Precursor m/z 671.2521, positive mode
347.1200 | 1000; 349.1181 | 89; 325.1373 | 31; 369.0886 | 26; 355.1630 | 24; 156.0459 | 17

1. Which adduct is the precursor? [2M+Na]+
2. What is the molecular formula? C16H21FN2O2S
3. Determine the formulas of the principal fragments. 347.1200 C16H21FN2NaO2S+
4. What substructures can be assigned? alcohol, urea, thioether, benzene ring, aryl fluoride
5. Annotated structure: O=C(NCC1(O)CCSC1)NCC1(c2ccccc2F)CC1
6. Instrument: Bruker timsTOF Pro 2
7. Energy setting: 20/40/60 eV combined
8. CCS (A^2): 247.3
